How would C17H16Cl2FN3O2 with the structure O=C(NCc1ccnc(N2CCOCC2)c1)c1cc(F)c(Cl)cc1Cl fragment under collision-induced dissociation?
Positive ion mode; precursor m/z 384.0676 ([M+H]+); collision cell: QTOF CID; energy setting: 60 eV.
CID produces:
121.0766 32
132.0687 39 = C8H8N2+
133.0764 26 = C8H9N2+
134.0844 59 = C8H10N2+
148.0878 19
162.9521 19 = C6H2Cl2F+
190.9468 100 = C7H2Cl2FO+
Collision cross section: 190.6
